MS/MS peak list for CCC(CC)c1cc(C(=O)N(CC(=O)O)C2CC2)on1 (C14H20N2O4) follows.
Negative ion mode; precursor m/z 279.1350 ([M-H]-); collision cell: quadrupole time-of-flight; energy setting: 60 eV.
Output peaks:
81.0223:4 92.0487:3 94.0300:15 107.0379:100 108.0463:3 109.0171:2 109.0525:2 122.0612:47 135.0328:6 136.0405:4 150.0562:2
Collision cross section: 169.4
